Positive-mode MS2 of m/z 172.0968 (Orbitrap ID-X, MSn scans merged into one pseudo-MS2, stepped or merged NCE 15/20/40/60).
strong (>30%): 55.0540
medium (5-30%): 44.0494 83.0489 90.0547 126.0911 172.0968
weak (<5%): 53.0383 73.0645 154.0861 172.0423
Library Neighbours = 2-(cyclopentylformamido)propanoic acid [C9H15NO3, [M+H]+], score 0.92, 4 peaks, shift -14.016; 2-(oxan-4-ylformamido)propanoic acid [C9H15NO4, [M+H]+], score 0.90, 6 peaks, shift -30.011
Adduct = [M+H]+
Formula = C8H13NO3
Fragments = 126.0911 C7H12NO+, 90.0547 C3H8NO2+, 83.0489 C5H7O+, 55.0540 C4H7+, 44.0494 C2H6N+
Smiles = O=C(NC(C)C(=O)O)C1CCC1
